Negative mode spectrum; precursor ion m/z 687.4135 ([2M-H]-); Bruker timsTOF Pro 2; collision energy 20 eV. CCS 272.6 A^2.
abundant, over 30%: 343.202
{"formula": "C20H28N2O3"}
